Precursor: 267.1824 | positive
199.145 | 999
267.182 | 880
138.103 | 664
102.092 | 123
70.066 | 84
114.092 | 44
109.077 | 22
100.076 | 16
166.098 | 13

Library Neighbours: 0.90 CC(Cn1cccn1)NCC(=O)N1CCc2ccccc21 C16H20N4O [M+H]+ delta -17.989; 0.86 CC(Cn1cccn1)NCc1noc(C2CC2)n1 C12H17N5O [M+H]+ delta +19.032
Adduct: [M+H]+
Candidate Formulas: C13H22N4O2 (+3.2 ppm), C12H27ClN2O2 (-3.7 ppm), C8H23ClN8 (+6.4 ppm), C12H26O6 (+8.2 ppm), C10H26N4O2S (-9.5 ppm); 7 CHNOPSFCl formulas within 10 ppm
Formula: C13H22N4O2
Groups: amide; secondary amine; morpholine; pyrazole
Smiles: CC(Cn1cccn1)NCC(=O)N1CCOC(C)C1
Instrument: Bruker timsTOF Pro 2
Collision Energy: 20 eV
Ccs: 164.7
